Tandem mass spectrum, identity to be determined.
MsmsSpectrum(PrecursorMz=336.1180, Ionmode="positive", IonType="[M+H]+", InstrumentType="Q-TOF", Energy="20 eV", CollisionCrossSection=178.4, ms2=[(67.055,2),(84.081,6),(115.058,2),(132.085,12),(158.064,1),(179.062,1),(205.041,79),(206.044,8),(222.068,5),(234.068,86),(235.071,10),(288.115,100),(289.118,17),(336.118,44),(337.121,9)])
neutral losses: CH4S (methanethiol) to 288.115
formula: C16H18FN3O2S
name: 1-(3-fluorophenyl)-3-{2-[(methylsulfanyl)methyl]pyrrolidine-1-carbonyl}-1H-pyrazol-4-ol
smiles: CSCC1CCCN1C(=O)c1nn(-c2cccc(F)c2)cc1O
